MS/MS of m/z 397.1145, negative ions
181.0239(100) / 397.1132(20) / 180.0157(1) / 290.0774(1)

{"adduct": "[M-H]-", "formula": "C20H19FN4O2S", "smiles": "Cc1c(F)ccc2sc(NC(=O)C3CCN(C(=O)c4ccccn4)CC3)nc12", "instrument": "Bruker timsTOF Pro 2", "collision_energy": "40 eV", "ccs": "202.6"}
